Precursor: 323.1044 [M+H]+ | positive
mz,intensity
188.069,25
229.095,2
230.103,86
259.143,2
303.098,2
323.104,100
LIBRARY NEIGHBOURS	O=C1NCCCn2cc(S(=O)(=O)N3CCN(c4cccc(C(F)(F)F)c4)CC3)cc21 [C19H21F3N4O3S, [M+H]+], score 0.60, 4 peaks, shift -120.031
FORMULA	C13H17F3N2O2S
FRAGMENTS	188.069 C9H9F3N+
SMILES	CCS(=O)(=O)N1CCN(c2cccc(C(F)(F)F)c2)CC1
INSTRUMENT	Bruker timsTOF Pro 2
COLLISION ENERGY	20 eV
CCS	167.2
